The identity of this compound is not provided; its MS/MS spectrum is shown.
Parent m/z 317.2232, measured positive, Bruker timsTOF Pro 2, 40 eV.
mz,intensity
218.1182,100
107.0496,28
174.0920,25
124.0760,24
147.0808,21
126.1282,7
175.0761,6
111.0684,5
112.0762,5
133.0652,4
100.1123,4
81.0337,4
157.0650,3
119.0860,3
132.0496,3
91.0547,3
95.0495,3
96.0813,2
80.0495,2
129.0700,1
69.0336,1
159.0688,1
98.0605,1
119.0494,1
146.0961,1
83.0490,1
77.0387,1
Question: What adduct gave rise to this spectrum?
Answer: [M+H]+
Question: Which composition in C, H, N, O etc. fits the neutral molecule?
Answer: C19H28N2O2
Question: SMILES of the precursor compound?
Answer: CC1CCCN(CCNC(=O)C2(Cc3ccc(O)cc3)CC2)C1
